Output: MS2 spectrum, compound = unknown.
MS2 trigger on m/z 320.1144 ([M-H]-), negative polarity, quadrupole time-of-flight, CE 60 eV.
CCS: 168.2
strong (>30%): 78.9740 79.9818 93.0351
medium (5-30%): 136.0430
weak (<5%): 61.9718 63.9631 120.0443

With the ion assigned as [M-H]-, the free molecule has mass 320.1144 + 1.0073 = 321.1217.
Of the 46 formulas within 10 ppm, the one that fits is C14H21F2NO3S (+2.0 ppm, RDBE 4).
Product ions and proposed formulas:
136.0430 C4H10NO2S-, loss of C10H10F2O
93.0351 C6H5O-, loss of C8H15F2NO2S
79.9818 H2NO2S-, loss of C14H18F2O
78.9740 HNO2S-, loss of C14H19F2O
63.9631 O2S-, loss of C14H20F2NO
In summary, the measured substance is C(CCC)S(=O)(=O)NC(CC)c1ccccc1OC(F)F, of composition C14H21F2NO3S.
